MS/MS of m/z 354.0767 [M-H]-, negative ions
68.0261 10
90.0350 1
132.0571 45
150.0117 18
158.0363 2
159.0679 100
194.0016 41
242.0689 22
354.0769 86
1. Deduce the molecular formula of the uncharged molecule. C17H14ClN5O2
2. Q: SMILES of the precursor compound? O=C(CNC(=O)c1ccccc1Cl)Nc1cccc(-n2cnnc2)c1
3. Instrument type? Bruker timsTOF Pro 2
4. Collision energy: stepped 20/40/60 eV
5. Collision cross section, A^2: 189.3
